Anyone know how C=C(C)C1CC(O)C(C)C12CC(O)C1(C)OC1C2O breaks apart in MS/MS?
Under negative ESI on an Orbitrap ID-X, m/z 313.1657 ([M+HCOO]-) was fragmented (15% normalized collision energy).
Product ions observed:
**big peaks (above 30% of base peak)** 44.998
**mid-size peaks (5-30%)** 267.159	249.149
**small peaks (below 5%)** 313.164
